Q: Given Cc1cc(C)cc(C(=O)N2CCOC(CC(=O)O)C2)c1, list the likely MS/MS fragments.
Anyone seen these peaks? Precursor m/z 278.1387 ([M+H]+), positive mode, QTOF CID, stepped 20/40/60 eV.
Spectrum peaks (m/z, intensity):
77.039 10 C6H5+
79.055 9 C6H7+
103.055 8 C8H7+
105.070 42 C8H9+
128.071 2 C6H10NO2+
133.066 100 C9H9O+
278.140 6 C15H20NO4+
Ion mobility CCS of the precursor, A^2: 164.4
